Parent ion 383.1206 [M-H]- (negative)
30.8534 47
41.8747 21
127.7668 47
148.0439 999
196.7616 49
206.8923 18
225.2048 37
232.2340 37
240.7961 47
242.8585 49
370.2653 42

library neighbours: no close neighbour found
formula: C18H25ClN2O3S
fragments: 148.0439 C5H10NO2S-
smiles: O=C(Cc1ccccc1Cl)N1CCCC(S(=O)(=O)NC2CCCC2)C1
instrument: Bruker timsTOF Pro 2
collision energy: 60 eV
ccs: 198.0
